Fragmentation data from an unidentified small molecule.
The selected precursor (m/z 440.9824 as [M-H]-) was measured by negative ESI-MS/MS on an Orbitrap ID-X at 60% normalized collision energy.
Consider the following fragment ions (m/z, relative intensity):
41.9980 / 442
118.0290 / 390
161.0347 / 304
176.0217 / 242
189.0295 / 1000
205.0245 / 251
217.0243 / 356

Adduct [M-H]- -> M = 440.9824 + 1.0073 = 441.9897 Da
The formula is C18H11BrN4O5 (-3.6 ppm, RDBE 15).
Taking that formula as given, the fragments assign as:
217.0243 C10H5N2O4-, loss of C8H5BrN2O
205.0245 C9H5N2O4-, loss of C9H5BrN2O
189.0295 C9H5N2O3-, loss of C9H5BrN2O2
161.0347 C8H5N2O2-, loss of C10H5BrN2O3
41.9980 CNO-, loss of C17H10BrN3O4; cyanate
Annotated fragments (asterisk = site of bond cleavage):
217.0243 *Cn1c(=O)[nH]c2cc3c(cc2c1=O)OCO3
205.0245 *n1c(=O)[nH]c2cc3c(cc2c1=O)OCO3
Spectrum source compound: O=c1[nH]c2cc3c(cc2c(=O)n1Cc1nc(-c2ccc(Br)cc2)no1)OCO3, C18H11BrN4O5.
